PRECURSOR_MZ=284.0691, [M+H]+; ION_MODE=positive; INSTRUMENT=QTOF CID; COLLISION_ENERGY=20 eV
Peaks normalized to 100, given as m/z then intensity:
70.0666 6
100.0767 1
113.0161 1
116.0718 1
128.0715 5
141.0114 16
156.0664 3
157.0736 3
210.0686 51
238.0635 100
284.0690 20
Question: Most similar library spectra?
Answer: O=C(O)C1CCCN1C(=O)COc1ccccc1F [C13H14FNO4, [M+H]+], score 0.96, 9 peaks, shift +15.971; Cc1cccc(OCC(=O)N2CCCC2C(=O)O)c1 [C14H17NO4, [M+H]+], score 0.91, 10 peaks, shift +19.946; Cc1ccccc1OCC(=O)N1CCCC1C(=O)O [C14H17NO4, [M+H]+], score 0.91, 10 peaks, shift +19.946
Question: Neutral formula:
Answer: C13H14ClNO4
Question: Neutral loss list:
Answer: CH2O2 (formic acid (or H2O + CO)) to 238.0635
Question: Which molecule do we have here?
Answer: (2R)-1-[2-(2-chlorophenoxy)acetyl]pyrrolidine-2-carboxylic acid
Question: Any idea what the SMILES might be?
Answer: C(=O)(COc1ccccc1Cl)N1CCCC1C(=O)O
